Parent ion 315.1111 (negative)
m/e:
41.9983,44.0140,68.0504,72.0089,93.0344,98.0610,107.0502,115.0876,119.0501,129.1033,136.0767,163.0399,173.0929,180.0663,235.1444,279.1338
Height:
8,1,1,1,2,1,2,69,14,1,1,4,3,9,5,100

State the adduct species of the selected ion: [M+Cl]-. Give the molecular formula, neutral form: C14H20N2O4. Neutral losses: ClH (hydrogen chloride) to 279.1338. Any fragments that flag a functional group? 41.9983 = cyanate. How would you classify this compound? Carboxylic acids and derivatives / Amino acids, peptides, and analogues. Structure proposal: CC(C)C(N)C(=O)NC(Cc1ccc(O)cc1)C(=O)O. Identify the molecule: Val-Tyr. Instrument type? Orbitrap ID-X, MSn scans merged into one pseudo-MS2. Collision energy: merged NCE 15/20/40/60.
